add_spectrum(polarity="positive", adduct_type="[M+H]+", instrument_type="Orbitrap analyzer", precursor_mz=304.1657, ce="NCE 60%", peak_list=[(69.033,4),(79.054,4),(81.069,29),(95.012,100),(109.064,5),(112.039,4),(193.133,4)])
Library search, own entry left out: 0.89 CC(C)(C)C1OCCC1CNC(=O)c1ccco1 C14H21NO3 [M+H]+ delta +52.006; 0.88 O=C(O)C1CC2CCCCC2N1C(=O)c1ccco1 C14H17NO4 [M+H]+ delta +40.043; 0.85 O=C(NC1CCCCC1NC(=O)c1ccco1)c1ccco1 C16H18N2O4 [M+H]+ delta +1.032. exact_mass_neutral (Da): 303.1583. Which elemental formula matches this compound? C16H21N3O3. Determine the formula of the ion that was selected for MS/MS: C16H22N3O3+. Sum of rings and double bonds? 8. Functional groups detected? amide; furan. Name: N-{1-[3-(PROPAN-2-YL)-1,2,4-OXADIAZOL-5-YL]CYCLOHEXYL}FURAN-3-CARBOXAMIDE. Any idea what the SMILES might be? CC(C)c1noc(C2(NC(=O)c3ccoc3)CCCCC2)n1.
